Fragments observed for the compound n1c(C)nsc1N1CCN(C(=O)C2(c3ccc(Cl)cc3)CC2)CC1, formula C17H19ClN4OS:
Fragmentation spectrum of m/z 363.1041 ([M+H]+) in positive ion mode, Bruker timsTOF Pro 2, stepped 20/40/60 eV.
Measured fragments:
tall [30-100%]: [363.1046 [C17H20ClN4OS+],151.0314 [C9H8Cl+],116.0623 [C9H8+],115.0547 [C9H7+]]
medium [5-30%]: [179.0261 [C10H8ClO+]]
short [0-5%]: [248.0838 [C14H15ClNO+],149.0156 [C9H6Cl+],101.0171 [C3H5N2S+]]
CCS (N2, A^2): 180.2
